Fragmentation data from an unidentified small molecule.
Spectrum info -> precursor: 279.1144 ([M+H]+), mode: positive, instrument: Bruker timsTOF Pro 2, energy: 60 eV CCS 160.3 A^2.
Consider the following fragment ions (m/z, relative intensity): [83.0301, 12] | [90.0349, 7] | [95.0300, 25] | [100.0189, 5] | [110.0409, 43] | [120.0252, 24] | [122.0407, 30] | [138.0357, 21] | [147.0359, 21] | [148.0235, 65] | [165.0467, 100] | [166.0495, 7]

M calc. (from [M+H]+): 279.1144 - 1.0073 = 278.1071 Da
For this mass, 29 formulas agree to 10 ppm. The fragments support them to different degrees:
C7H15FN8OS -0.8 ppm, 57%
C14H15FN2O3 +1.6 ppm, 80%
C7H12F2N8O2 +7.2 ppm, 74%
C12H12F2N6 -7.3 ppm, 46%
C9H18N4O4S +8.1 ppm, 73%
The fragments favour C14H15FN2O3 (+1.6 ppm; RDBE 8).
MS2 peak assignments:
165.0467 C8H6FN2O+, loss of C6H10O2
147.0359 C8H4FN2+, loss of C6H12O3
Here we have 6-fluoro-3-[(3-hydroxyoxan-3-yl)methyl]-3,4-dihydroquinazolin-4-one, C14H15FN2O3, whose SMILES is O=c1c2cc(F)ccc2ncn1CC1(O)CCCOC1.
